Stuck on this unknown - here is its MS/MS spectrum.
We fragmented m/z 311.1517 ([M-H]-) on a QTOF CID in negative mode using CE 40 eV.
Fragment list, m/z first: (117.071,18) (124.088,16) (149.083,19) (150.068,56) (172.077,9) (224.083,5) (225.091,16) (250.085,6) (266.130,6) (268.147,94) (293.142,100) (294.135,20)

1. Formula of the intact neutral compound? C17H20N4O2
2. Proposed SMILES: CC(C)c1n[nH]c(C(N)=O)c1NC(=O)c1cccc2c1CCC2
3. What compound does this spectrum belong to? 4-(2,3-dihydro-1H-indene-4-amido)-3-(propan-2-yl)-1H-pyrazole-5-carboxamide
